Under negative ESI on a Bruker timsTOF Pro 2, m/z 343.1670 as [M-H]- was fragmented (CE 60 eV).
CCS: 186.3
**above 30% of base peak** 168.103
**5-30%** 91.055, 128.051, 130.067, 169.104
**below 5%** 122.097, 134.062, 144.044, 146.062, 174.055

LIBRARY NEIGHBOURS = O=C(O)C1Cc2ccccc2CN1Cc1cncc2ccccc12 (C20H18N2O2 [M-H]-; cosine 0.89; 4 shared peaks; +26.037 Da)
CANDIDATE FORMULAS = C12H30ClN4O3P (-0.4 ppm), C19H24N2O4 (+1.9 ppm), C15H28F3O3P (+4.2 ppm); 52 CHNOPSFCl formulas within 10 ppm
FORMULA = C19H24N2O4
SMILES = Cc1ccccc1C(=O)NCC(=O)N1C(C(=O)O)CC2CCCCC21
